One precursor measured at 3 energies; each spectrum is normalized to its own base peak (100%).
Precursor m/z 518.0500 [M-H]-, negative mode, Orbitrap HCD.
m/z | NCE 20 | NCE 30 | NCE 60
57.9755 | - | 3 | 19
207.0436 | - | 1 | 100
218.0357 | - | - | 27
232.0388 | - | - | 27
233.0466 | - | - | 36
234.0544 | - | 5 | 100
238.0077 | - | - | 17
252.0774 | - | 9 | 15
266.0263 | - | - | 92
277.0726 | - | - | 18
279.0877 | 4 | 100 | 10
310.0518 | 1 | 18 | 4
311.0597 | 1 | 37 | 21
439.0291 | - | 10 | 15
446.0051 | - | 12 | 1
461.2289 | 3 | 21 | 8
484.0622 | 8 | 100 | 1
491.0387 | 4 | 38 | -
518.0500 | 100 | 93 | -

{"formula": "C25H18ClN5O2S2", "class": "Organoheterocyclic compounds > Pyridines and derivatives > Phenylpyridines", "name": "Capadenoson", "smiles": "N#Cc1c(N)nc(SCc2csc(-c3ccc(Cl)cc3)n2)c(C#N)c1-c1ccc(OCCO)cc1"}
